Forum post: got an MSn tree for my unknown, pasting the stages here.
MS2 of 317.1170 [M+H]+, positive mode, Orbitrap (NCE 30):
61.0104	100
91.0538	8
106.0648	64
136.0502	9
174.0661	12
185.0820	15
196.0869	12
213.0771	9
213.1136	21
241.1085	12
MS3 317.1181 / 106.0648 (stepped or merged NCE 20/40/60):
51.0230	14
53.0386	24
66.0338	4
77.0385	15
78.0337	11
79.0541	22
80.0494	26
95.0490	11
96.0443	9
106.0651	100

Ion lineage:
C14H17N6OS+, minus C7H9N5OS gives C7H8N+
Formula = C14H16N6OS
Smiles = CSCCC(C(=O)Nc1ccn2nnnc2c1)n1cccc1
